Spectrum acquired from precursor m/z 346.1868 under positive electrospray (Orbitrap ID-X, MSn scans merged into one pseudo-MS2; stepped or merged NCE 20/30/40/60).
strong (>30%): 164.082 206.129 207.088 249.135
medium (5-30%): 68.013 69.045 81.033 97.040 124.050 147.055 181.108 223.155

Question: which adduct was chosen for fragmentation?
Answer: [M+H]+
Question: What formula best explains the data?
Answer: C17H23N5O3
Question: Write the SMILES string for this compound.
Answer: c1(N2CCC(NC(=O)NCc3ccco3)C2)nccnc1OCCC
Question: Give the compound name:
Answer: 1-[(FURAN-2-YL)METHYL]-3-[1-(3-PROPOXYPYRAZIN-2-YL)PYRROLIDIN-3-YL]UREA
